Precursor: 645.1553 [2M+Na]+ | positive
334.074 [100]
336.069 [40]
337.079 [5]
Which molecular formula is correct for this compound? C14H15ClFN3O2
Which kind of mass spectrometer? Bruker timsTOF Pro 2
CE: 40 eV
CCS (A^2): 231.1
